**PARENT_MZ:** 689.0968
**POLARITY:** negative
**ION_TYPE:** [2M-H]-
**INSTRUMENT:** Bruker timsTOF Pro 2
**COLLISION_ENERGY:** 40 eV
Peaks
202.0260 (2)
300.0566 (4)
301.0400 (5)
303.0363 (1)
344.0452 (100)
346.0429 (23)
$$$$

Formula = C16H12ClN3O4
Rdbe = 12
Groups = amide, methoxy, benzene ring, aryl chloride
Smiles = COc1ccc(Cl)cc1C(=O)Nc1cccc(-c2noc(=O)[nH]2)c1
